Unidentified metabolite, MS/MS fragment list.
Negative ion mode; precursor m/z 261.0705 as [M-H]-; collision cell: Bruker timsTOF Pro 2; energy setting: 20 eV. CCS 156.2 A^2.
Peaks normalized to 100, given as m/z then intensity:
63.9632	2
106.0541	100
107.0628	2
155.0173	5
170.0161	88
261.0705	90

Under [M-H]-, neutral M equals 261.0705 + 1.0073 = 262.0778 Da.
Candidates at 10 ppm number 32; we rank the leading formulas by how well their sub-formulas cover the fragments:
C13H14N2O2S +0.7 ppm, 100%
C10H15FN2O3S -3.7 ppm, 100%
C11H19O3PS -5.6 ppm, 100%
C12H19ClO2S -6.3 ppm, 100%
C11H8F2N6 -0.3 ppm, 99%
Coverage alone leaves C13H14N2O2S and C11H19O3PS tied. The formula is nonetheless C13H14N2O2S (+0.7 ppm, RDBE 8).
Annotated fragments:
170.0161 C6H6N2O2S-, loss of C7H7
155.0173 C7H7O2S-, loss of C6H6N2
106.0541 C6H6N2-, loss of C7H7O2S
The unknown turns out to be N-(4-methylpyridin-3-yl)-1-phenylmethanesulfonamide; its formula is C13H14N2O2S and its SMILES is Cc1ccncc1NS(=O)(=O)Cc1ccccc1.
